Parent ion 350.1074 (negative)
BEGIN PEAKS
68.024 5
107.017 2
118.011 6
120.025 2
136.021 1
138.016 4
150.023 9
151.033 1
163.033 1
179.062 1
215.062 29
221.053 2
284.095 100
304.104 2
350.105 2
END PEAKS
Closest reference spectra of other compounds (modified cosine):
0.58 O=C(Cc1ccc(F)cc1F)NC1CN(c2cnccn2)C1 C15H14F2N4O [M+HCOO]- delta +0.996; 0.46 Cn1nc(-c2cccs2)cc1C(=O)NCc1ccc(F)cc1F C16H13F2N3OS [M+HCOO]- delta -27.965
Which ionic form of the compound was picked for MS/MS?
[M+HCOO]-
Formulas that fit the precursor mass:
C14H13F2N5O (+1.2 ppm), C10H22Cl2FN3O2 (+6.2 ppm), C8H16ClN9O2 (-7.7 ppm), C7H18F2N5O4P (+9.0 ppm); 38 CHNOPSFCl formulas within 10 ppm
So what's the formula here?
C14H13F2N5O
Sum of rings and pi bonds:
10
Can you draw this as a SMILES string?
N#Cc1cc(F)c(N2CCC(O)(Cn3ccnn3)C2)c(F)c1
Known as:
3,5-difluoro-4-{3-hydroxy-3-[(1H-1,2,3-triazol-1-yl)methyl]pyrrolidin-1-yl}benzonitrile
Instrument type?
Bruker timsTOF Pro 2
CE:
stepped 20/40/60 eV
CCS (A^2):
176.3
